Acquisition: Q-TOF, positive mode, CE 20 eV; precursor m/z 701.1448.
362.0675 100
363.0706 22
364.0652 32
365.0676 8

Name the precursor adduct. [2M+Na]+. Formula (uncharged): C18H14ClN3O2.
